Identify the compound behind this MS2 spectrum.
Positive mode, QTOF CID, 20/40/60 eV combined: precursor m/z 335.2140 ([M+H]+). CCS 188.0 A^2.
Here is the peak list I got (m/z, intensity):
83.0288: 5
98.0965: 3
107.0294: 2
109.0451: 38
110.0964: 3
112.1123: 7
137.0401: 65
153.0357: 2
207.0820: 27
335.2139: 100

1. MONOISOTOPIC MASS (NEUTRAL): 334.2057
2. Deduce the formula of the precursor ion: C19H28FN2O2+
3. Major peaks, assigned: 207.0820 C12H12FO2+, 137.0401 C8H6FO+, 112.1123 C7H14N+, 110.0964 C7H12N+, 109.0451 C7H6F+, 98.0965 C6H12N+
4. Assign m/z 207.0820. C12H12FO2+
5. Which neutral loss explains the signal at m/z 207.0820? C7H16N2
6. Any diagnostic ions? 109.0451 = fluorobenzyl
7. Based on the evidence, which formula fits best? C19H27FN2O2
8. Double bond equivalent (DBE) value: 7
9. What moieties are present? amide; tertiary amine; benzene ring; piperidine; aryl fluoride
10. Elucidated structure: CN1CCCC(CNC(=O)c2ccc(F)c(COCC3CC3)c2)C1
